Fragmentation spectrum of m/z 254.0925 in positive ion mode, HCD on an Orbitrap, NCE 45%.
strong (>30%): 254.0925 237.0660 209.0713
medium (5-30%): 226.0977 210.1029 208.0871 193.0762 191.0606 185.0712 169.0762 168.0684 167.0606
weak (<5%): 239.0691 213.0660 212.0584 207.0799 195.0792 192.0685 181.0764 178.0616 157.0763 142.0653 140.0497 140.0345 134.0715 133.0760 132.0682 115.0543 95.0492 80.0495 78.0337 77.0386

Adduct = [M+H]+
Formula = C14H11N3O2
Fragments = 237.0660 C14H9N2O2+, 226.0977 C13H12N3O+, 210.1029 C13H12N3+, 208.0871 C13H10N3+, 193.0762 C13H9N2+, 191.0606 C13H7N2+
Smiles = Cc1nn(-c2ccccc2)c2ncc(C(=O)O)cc12
